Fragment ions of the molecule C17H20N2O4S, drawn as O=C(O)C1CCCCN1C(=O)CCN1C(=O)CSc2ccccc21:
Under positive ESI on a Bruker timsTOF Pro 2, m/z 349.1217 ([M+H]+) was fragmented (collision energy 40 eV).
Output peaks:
BEGIN PEAKS
(84.0818,4)
(117.0581,8)
(138.0919,7)
(150.0381,100)
(166.0330,10)
(178.0335,35)
(206.0189,10)
(220.0432,7)
END PEAKS
Ion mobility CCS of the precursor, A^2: 179.9
